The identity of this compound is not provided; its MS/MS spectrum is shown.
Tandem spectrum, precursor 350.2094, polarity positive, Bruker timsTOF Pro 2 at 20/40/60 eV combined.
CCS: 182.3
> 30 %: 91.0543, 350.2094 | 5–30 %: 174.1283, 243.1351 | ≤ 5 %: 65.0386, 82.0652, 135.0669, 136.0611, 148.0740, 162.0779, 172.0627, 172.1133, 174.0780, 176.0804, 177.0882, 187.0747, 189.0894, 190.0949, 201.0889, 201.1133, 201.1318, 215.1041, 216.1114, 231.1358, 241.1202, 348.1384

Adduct [M+H]+ -> M = 350.2094 - 1.0073 = 349.2021 Da
29 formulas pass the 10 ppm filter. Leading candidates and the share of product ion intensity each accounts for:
C16H24FN7O -1.5 ppm, 97%
C19H23N7 +1.8 ppm, 97%
C18H27N3O4 +5.6 ppm, 97%
C16H27N7S -7.9 ppm, 97%
Fragment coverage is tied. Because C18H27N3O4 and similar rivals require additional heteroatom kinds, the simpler C19H23N7 is chosen (+1.8 ppm; RDBE 12).
Peak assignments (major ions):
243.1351 C12H15N6+, loss of C7H9N
189.0894 C8H9N6+, loss of C11H15N
177.0882 C7H9N6+, loss of C12H15N
174.1283 C12H16N+, loss of C7H8N6
172.1133 C12H14N+, loss of C7H10N6
162.0779 C7H8N5+, loss of C12H16N2
91.0543 C7H7+, loss of C12H17N7; benzyl/tropylium
Result: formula C19H23N7, SMILES Nc1c(NCC2CCN(Cc3ccccc3)C2)ncnc1-n1cccn1
